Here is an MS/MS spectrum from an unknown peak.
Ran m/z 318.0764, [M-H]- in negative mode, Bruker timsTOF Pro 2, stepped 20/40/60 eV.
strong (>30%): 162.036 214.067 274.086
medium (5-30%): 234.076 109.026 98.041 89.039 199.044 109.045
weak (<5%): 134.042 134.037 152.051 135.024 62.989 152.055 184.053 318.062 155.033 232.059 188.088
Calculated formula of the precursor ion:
C14H12F4NO3-
Fragment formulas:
274.086 C13H12F4NO-; 214.067 C13H9FNO-; 199.044 C12H6FNO-; 162.036 C9H5FNO-; 134.042 C5H6F2NO-; 109.045 C7H6F-; 109.026 C4H4F3-; 89.039 C7H5-
Note: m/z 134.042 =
C5H6F2NO-
What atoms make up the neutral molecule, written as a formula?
C14H13F4NO3
Total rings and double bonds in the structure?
7
In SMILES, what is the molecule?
Cc1c(F)cccc1C(=O)N1CCC(C(=O)O)(C(F)(F)F)C1
